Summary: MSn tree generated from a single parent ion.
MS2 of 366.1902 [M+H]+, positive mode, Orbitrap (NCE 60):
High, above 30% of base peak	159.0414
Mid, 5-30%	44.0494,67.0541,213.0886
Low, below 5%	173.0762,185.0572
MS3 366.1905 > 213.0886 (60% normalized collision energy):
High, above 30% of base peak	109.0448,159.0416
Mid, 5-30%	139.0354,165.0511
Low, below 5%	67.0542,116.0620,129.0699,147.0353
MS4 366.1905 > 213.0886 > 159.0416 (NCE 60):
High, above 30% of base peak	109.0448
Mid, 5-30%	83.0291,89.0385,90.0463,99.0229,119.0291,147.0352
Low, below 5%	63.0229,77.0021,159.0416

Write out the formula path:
C18H23F3N5+ -(C6H11N5)-> C12H12F3+ -(C4H6)-> C8H6F3+
Q: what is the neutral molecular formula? C18H22F3N5
Candidate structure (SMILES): C1CC1n1nnnc1C(C)NC1CCCC1c1cccc(C(F)(F)F)c1
